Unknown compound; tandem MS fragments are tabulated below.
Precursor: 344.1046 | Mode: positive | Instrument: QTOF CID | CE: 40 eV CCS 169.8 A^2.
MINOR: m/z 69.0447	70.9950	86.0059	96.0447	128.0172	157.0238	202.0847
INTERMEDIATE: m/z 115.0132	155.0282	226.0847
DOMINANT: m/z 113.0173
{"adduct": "[M+H]+", "neutral_mass": "343.0966", "precursor_ion": "C15H17F3N3OS+", "fragments": "155.0282 C6H7N2OS+, 113.0173 C4H5N2S+, 86.0059 C3H4NS+", "formula": "C15H16F3N3OS", "groups": "amide, aniline nitrogen, benzene ring, thiazole, trifluoromethyl", "smiles": "CC(=O)Nc1nc(CNc2ccccc2CCC(F)(F)F)cs1"}
